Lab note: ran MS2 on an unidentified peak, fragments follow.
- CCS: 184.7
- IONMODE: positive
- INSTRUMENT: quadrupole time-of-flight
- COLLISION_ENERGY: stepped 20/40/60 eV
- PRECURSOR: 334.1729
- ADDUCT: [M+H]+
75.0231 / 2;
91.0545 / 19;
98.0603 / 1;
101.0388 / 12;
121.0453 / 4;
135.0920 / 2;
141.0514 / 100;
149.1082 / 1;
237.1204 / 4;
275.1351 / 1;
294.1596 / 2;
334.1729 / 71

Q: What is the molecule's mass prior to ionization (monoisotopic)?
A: 333.1653
Q: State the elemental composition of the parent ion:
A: C18H22F2N3O+
Q: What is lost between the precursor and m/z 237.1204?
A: C5H7NO
Q: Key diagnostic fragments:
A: 91.0545 = benzyl/tropylium
Q: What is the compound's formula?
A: C18H21F2N3O
Q: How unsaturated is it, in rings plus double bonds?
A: 9
Q: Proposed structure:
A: Cc1nn(Cc2cccc(C(F)F)c2)c(C)c1C1CCCC(=O)N1
